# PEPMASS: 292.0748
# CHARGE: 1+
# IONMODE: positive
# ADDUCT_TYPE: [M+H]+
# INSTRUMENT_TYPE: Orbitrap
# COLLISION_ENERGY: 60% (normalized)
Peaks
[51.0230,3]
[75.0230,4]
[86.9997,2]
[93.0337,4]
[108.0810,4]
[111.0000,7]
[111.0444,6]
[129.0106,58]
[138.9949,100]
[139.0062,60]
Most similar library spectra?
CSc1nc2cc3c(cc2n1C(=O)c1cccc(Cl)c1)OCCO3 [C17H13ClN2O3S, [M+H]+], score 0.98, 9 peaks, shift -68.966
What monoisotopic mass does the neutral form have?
291.0662
Provide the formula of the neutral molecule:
C15H14ClNO3
Major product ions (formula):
138.9949 C7H4ClO+, 111.0000 C6H4Cl+, 108.0810 C7H10N+, 75.0230 C6H3+
Which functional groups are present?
carboxylic acid; ketone; benzene ring; aryl chloride
Elucidated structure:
Cc1cc(CC(=O)O)n(C)c1C(=O)c1ccc(Cl)cc1
Name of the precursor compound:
zomepirac
